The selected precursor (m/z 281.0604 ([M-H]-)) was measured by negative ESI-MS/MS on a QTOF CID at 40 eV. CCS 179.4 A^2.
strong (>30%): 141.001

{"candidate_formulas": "C12H14N2O4S (+0.9 ppm), C9H12F2N2O6 (+4.7 ppm), C7H14F4N2O3S (+5.5 ppm), C8H13F2N4O3P (-5.9 ppm), C10H11FN6OS (-7.9 ppm); 45 CHNOPSFCl formulas within 10 ppm", "formula": "C12H14N2O4S", "precursor_ion": "C12H13N2O4S-", "fragments": "141.001 C6H5O2S-", "smiles": "COC(=O)c1ccc(C(=O)NC2CCC(=O)NC2)s1", "name": "methyl 5-[(6-oxopiperidin-3-yl)carbamoyl]thiophene-2-carboxylate"}
